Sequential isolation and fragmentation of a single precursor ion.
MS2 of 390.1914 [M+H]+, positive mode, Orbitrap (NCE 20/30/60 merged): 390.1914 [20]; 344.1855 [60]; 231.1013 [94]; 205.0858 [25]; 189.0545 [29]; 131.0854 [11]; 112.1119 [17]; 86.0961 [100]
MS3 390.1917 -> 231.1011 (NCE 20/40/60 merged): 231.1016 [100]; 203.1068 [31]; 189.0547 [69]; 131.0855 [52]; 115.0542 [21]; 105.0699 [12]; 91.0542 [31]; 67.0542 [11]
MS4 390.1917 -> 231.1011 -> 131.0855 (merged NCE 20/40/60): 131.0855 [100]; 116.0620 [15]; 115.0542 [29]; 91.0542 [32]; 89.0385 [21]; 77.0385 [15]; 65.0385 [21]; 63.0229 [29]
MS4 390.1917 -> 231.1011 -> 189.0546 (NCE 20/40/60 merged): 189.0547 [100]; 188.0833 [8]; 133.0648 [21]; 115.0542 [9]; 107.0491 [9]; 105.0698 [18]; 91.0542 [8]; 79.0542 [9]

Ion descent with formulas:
C21H28NO6+ -(C7H13NO3)-> C14H15O3+ -(C4H4O3)-> C10H11+
C21H28NO6+ -(C7H13NO3)-> C14H15O3+ -(C3H6)-> C11H9O3+
Which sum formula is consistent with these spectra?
C21H27NO6
Write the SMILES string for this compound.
CCCc1cc(=O)oc2cc(OC(C)C(=O)NC(CC(C)C)C(=O)O)ccc12
Name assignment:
(2S)-4-methyl-2-(2-((2-oxo-4-propyl-2H-chromen-7-yl)oxy)propanamido)pentanoic acid
